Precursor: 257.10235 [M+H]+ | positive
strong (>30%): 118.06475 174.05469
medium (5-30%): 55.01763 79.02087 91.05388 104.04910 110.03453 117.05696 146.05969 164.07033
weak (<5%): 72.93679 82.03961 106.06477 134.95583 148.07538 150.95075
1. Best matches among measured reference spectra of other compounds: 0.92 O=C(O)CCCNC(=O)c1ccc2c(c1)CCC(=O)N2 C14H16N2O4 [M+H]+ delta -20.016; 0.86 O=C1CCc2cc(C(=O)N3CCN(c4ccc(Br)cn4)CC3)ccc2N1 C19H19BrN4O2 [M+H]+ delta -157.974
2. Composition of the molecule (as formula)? C13H12N4O2
3. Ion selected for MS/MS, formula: C13H13N4O2+
4. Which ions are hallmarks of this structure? 91.05388 = benzyl/tropylium
5. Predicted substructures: amide; lactam; benzene ring; pyrazole
6. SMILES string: O=C1CCc2cc(C(=O)Nc3ccn[nH]3)ccc2N1
7. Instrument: Orbitrap ID-X
8. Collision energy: NCE 60
